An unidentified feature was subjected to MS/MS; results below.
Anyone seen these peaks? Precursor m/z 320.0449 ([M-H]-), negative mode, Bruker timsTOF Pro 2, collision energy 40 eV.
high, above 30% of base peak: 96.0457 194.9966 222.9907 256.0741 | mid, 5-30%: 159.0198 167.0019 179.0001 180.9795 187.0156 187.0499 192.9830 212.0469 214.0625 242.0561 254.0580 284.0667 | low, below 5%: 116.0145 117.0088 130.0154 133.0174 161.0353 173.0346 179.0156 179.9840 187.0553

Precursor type [M-H]-; M(neutral) = 320.0449 + 1.0073 = 321.0522 Da.
Elemental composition C14H12ClN3O4 (+1.7 ppm, RDBE 10), picked from 79 formulas within 10 ppm.
Explained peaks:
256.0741 C13H10N3O3-, loss of CHClO
254.0580 C13H8N3O3-, loss of CH3ClO
242.0561 C12H8N3O3-, loss of C2H3ClO
222.9907 C9H4ClN2O3-, loss of C5H7NO
194.9966 C8H4ClN2O2-, loss of C6H7NO2
187.0156 C9H3N2O3-, loss of C5H8ClNO
167.0019 C7H4ClN2O-, loss of C7H7NO3
159.0198 C8H3N2O2-, loss of C6H8ClNO2
96.0457 C5H6NO-, loss of C9H5ClN2O3
Annotation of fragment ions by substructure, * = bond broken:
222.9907 *C(=O)Nc1cc2c(cc1Cl)NC(=O)CO2
194.9966 *Nc1cc2c(cc1Cl)NC(=O)CO2
187.0156 *C(=O)Nc1cc2c(cc1*)NC(=O)CO2
159.0198 *Nc1cc2c(cc1*)NC(=O)CO2
The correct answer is N-(6-chloro-3-oxo-3,4-dihydro-2H-1,4-benzoxazin-7-yl)-2,4-dimethyl-1,3-oxazole-5-carboxamide, C14H12ClN3O4, SMILES Cc1nc(C)c(C(=O)Nc2cc3c(cc2Cl)NC(=O)CO3)o1.
